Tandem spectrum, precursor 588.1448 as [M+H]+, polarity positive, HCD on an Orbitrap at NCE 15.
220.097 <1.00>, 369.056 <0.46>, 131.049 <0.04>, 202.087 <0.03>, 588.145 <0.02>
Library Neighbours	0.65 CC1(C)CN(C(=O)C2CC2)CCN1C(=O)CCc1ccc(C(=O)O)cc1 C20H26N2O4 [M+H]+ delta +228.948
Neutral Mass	587.1379
Formula	C32H27Cl2N3O4
Precursor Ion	C32H28Cl2N3O4+
Class	Pyrazoles
Smiles	COc1ccc2cc(-c3cc(-c4cc(Cl)cc(Cl)c4)nn3C(C)c3ccc(C(=O)NCCC(=O)O)cc3)ccc2c1
